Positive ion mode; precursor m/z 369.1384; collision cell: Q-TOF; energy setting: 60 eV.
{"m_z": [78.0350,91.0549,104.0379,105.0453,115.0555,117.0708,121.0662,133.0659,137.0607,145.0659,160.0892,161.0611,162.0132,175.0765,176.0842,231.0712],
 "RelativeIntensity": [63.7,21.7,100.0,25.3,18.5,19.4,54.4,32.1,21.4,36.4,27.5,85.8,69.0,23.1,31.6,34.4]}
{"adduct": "[M+H]+", "formula": "C19H20N4O2S", "fragments": "162.0132 C7H4N3S+; 161.0611 C10H9O2+; 78.0350 C5H4N+", "groups": "methoxy; benzene ring; pyridine; pyrrolidine", "smiles": "COc1ccc(C2CCCN2c2nnc(-c3ccccn3)s2)c(OC)c1"}
